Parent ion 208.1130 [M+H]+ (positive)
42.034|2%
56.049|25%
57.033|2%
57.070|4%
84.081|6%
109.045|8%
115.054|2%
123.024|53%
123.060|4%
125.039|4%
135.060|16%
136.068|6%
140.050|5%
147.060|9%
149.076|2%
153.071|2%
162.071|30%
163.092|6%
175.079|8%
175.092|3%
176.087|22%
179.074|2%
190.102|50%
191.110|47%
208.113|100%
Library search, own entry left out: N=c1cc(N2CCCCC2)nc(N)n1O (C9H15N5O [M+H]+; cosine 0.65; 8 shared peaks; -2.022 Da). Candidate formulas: C12H14FNO (-1.1 ppm), C15H13N (+4.5 ppm). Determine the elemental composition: C12H14FNO. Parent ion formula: C12H15FNO+. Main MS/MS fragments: 191.110 C12H14FN+; 190.102 C12H13FN+; 176.087 C11H11FN+; 162.071 C10H9FN+; 56.049 C3H6N+. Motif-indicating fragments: 109.045 = fluorobenzyl. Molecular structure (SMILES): CCC(=NO)C(C)=Cc1ccc(F)cc1. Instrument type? Orbitrap ID-X. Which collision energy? 20% (normalized).
